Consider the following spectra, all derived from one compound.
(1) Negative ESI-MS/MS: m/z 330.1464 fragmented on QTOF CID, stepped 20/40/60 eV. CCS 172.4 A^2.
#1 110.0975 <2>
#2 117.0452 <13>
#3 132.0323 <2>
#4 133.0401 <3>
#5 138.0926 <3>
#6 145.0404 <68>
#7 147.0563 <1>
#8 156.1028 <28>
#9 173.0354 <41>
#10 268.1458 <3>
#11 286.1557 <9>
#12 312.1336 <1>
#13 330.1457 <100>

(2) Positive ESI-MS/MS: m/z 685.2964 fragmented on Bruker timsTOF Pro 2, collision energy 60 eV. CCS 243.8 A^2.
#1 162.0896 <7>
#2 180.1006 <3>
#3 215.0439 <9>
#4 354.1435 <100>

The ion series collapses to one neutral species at 331.1537 from 330.1464 as [M-H]-; 331.1536 from 685.2964 as [2M+Na]+.
FORMULA	C17H21N3O4
FRAGMENTS	from the [2M+Na]+ precursor, 354.1435 C17H21N3NaO4+, 180.1006 C8H15NNaO2+, 162.0896 C8H13NNaO+
NAME	3-{1-[2-(2-oxo-2,3-dihydro-1H-1,3-benzodiazol-1-yl)acetyl]piperidin-2-yl}propanoic acid
SMILES	O=c1[nH]c2ccccc2n1CC(=O)N1CCCCC1CCC(=O)O
